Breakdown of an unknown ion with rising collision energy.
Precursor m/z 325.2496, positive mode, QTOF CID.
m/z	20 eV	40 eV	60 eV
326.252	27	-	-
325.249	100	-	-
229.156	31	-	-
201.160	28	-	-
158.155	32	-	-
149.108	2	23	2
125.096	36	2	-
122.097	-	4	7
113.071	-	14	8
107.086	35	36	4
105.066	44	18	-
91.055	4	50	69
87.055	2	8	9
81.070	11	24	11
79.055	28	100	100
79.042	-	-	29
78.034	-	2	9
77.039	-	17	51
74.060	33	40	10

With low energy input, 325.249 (C18H33N2O3+) is the prominent product ion; with high energy input, 79.055 (C6H7+) is.
- Which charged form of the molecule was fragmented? [M+H]+
- Formula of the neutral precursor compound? C18H32N2O3
- Connectivity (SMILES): O=C(NCCOC1CCCCCC1)NC1CCOC(C2CC2)C1
